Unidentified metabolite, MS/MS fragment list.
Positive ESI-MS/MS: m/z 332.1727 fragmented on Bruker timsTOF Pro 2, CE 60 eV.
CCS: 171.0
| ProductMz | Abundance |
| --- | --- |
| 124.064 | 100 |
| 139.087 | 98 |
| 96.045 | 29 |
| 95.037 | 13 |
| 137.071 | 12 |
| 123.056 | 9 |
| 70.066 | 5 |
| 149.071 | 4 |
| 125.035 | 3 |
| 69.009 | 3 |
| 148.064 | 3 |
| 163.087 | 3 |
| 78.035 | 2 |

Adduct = [M+H]+
Precursor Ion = C16H22N5O3+
Fragments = 139.087 C7H11N2O+; 137.071 C7H9N2O+; 96.045 C5H6NO+
Formula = C16H21N5O3
Rdbe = 9
Smiles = Cc1conc1NC(=O)N1CCC(Oc2cccnc2N(C)C)C1
